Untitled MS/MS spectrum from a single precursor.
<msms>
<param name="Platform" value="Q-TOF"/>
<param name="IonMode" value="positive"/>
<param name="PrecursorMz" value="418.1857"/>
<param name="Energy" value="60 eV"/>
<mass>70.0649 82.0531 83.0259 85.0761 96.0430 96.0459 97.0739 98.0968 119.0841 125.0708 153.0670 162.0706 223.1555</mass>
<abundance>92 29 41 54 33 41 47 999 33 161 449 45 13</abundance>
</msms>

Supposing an [M+Na]+ ion, M works out to 418.1857 - 22.9892 = 395.1965 Da.
Of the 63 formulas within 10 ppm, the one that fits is C21H25N5O3 (+1.9 ppm, RDBE 12).
Which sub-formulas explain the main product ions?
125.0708 C6H9N2O+, loss of C15H16N3NaO2
98.0968 C6H12N+, loss of C15H13N4NaO3
96.0459 C5H6NO+, loss of C16H19N4NaO2
96.0430 C3H7NNaO+, loss of C18H18N4O2
85.0761 C4H9N2+, loss of C17H16N3NaO3
83.0259 C3H3N2O+, loss of C18H22N3NaO2
70.0649 C4H8N+, loss of C17H17N4NaO3
Taken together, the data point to Cc1noc(CCCC(=O)N2CCCCCC2c2noc(-c3ccccc3)n2)n1 (C21H25N5O3).
